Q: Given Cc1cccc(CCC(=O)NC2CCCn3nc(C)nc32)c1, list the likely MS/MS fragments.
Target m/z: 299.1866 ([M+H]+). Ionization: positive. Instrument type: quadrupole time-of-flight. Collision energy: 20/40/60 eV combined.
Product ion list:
(136.0878, 999) "C7H10N3+"
(299.1869, 606) "C17H23N4O+"
(153.1141, 447) "C7H13N4+"
(105.0705, 178) "C8H9+"
(119.0863, 172) "C9H11+"
(68.0499, 81) "C4H6N+"
(91.0550, 54) "C7H7+"
(117.0708, 35) "C9H9+"
Ion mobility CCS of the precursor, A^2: 166.8
